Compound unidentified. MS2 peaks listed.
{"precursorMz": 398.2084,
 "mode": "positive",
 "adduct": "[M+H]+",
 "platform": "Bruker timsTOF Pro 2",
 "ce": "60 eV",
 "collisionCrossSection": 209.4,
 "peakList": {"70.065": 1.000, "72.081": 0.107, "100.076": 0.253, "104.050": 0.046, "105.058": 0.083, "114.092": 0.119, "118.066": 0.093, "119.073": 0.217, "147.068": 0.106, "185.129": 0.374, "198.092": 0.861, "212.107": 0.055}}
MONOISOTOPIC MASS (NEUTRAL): 397.2002. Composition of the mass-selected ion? C22H28N3O4+. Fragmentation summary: 198.092 C13H12NO+, 185.129 C9H17N2O2+, 147.068 C9H9NO+, 119.073 C8H9N+, 114.092 C6H12NO+, 100.076 C5H10NO+, 72.081 C4H10N+, 70.065 C4H8N+. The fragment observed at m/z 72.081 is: C4H10N+. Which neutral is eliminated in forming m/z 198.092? C9H16N2O3. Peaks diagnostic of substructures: 100.076 = methylene-morpholinium. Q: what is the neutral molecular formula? C22H27N3O4. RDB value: 11. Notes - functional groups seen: amide, tertiary amine, benzene ring, morpholine. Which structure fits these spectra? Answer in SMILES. CC(C(=O)Nc1ccc(Oc2ccccc2)cc1)N(C)CC(=O)N1CCOCC1. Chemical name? 2-{methyl[2-(morpholin-4-yl)-2-oxoethyl]amino}-N-(4-phenoxyphenyl)propanamide.
